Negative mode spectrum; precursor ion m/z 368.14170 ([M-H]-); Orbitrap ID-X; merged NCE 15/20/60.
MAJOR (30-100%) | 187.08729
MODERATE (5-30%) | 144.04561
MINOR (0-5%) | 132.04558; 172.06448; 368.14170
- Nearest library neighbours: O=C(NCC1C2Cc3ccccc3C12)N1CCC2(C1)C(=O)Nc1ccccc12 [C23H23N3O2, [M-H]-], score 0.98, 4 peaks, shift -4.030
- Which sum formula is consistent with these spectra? C20H20FN3O3
- Composition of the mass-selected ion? C20H19FN3O3-
- What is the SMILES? COc1cc(F)cc(CNC(=O)N2CCC3(C2)C(=O)Nc2ccccc23)c1
